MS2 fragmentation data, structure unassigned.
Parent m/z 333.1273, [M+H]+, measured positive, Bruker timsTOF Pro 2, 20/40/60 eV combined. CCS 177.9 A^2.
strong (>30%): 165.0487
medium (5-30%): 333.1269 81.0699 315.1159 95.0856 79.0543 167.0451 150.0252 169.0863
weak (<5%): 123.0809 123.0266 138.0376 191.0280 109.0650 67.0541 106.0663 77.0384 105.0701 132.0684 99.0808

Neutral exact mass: 332.1195
What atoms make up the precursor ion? C17H21N2O3S+
Peak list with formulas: 315.1159 C17H19N2O2S+, 169.0863 C9H13O3+, 165.0487 C8H9N2S+, 150.0252 C7H6N2S+, 123.0809 C8H11O+, 95.0856 C7H11+, 81.0699 C6H9+, 79.0543 C6H7+
Formula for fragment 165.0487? C8H9N2S+
Which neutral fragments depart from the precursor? H2O (water) to 315.1159
Which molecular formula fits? C17H20N2O3S
How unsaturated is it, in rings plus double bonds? 9
Does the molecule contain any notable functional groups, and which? carboxylic acid; amide; benzene ring; thiazole
Molecular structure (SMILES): Cc1ccc2nc(NC(=O)CC3(CC(=O)O)CCCC3)sc2c1
